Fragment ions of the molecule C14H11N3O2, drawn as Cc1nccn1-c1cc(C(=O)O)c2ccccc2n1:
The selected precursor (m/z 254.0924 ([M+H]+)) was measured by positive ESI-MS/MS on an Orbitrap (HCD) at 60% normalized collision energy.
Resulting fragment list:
83.0603 (284), 89.0385 (215), 116.0495 (743), 128.0495 (999), 129.0447 (127), 130.0288 (147), 130.0651 (120), 134.0601 (183), 140.0495 (384), 146.0601 (226), 156.0808 (112), 167.0605 (464), 169.0761 (301), 172.0758 (137), 200.0707 (501), 213.0661 (125)
